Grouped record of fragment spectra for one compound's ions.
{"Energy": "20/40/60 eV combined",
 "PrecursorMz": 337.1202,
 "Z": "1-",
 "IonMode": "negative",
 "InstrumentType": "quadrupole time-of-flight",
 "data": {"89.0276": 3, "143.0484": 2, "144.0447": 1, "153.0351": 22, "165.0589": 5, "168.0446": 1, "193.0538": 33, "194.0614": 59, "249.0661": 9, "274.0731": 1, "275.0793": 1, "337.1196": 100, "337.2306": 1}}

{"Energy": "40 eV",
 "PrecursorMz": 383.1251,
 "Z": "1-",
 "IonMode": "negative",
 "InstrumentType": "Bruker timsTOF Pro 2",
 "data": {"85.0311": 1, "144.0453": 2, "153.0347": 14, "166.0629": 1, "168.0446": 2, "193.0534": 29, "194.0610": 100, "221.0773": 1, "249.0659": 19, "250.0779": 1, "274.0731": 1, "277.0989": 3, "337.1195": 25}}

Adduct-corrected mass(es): 338.1275 from 337.1202 as [M-H]-, 338.1269 from 383.1251 as [M+HCOO]-.
formula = C19H18N2O4
fragments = from the [M+HCOO]- precursor, 337.1195 C19H17N2O4-, 249.0659 C15H9N2O2-, 194.0610 C13H8NO-, 193.0534 C13H7NO-
smiles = O=C(NCC1COCCO1)c1ccc2noc(-c3ccccc3)c2c1
